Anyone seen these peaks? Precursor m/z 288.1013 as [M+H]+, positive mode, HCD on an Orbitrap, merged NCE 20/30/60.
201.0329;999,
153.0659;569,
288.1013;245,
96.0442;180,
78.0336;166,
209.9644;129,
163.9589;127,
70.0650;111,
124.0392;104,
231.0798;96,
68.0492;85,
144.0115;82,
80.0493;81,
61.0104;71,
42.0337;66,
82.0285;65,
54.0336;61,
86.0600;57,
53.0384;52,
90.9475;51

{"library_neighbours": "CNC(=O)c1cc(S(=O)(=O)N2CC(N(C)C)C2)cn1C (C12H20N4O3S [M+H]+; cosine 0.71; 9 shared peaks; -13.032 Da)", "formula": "C11H17N3O4S", "groups": "amide; alcohol; sulfonamide", "smiles": "c1(S(=O)(=O)N2CC(CO)C2)cc(C(=O)NC)n(C)c1"}
